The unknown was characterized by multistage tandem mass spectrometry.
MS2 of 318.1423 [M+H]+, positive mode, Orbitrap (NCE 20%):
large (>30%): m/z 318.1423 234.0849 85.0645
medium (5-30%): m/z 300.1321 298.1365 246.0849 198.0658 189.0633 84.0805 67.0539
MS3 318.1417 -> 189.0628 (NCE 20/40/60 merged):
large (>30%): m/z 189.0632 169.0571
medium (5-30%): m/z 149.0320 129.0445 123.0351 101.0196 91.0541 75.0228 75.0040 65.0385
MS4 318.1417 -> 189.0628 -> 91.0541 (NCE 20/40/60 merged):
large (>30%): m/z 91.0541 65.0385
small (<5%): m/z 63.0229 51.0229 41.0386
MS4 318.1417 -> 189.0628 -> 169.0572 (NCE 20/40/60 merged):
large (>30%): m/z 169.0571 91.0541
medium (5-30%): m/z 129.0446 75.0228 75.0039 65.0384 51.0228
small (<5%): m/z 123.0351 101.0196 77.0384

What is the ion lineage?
C14H19F3N3O2+ -(C6H11NO2)-> C8H8F3N2+ -(FH)-> C8H7F2N2+
FORMULA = C14H18F3N3O2
SMILES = O=C(Cn1nc(C(F)(F)F)cc1C1CC1)NCC1CCCO1
NAME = 2-[5-cyclopropyl-3-(trifluoromethyl)-1H-pyrazol-1-yl]-N-(tetrahydro-2-furanylmethyl)acetamide
